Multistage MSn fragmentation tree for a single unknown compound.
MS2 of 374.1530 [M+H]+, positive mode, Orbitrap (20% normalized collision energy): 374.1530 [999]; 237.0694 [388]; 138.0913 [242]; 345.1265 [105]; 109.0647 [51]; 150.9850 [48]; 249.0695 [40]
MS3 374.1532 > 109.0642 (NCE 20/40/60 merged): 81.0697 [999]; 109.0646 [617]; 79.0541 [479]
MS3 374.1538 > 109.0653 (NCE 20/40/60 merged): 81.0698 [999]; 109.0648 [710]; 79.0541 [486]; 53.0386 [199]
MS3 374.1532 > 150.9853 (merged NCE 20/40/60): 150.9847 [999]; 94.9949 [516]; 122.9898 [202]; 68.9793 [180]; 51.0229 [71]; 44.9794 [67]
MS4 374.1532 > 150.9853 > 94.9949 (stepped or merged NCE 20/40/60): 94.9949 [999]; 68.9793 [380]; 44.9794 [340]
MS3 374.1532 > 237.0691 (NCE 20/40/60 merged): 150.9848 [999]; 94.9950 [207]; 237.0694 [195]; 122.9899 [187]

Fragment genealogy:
C19H24N3O3S+ -(C12H15N3O2S)-> C7H9O+
C19H24N3O3S+ -(C12H15N3O2S)-> C7H9O+
C19H24N3O3S+ -(C12H21N3O)-> C7H3O2S+ -(C2O2)-> C5H3S+
C19H24N3O3S+ -(C8H11NO)-> C11H13N2O2S+
{"formula": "C19H23N3O3S", "smiles": "O=C(c1cc2occc2s1)N1CCN(C(=O)C2CC23CCNCC3)CC1"}
